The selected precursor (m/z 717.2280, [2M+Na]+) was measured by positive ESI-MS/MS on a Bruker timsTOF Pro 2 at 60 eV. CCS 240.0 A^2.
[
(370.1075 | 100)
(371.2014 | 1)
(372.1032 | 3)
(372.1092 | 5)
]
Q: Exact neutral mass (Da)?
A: 347.1191
Q: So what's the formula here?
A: C18H21NO4S
Q: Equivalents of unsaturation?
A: 9
